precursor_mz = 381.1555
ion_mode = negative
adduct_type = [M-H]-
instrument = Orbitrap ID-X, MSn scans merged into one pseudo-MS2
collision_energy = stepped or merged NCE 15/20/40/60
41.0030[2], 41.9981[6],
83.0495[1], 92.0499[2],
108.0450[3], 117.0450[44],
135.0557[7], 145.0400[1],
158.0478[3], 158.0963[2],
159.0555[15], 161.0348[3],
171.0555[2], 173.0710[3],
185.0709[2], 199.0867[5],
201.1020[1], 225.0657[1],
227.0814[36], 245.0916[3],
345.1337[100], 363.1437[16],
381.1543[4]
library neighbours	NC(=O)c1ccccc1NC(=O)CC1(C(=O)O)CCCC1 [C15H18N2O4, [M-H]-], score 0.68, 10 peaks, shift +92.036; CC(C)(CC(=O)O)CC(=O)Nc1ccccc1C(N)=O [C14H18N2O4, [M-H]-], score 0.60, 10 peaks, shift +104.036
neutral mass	382.1641
formula	C20H22N4O4
neutral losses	H2O (water) to 363.1437
diagnostic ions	41.9981 = cyanate
smiles	NC(=O)c1ccccc1NC(=O)CCCCC(=O)Nc1ccccc1C(N)=O
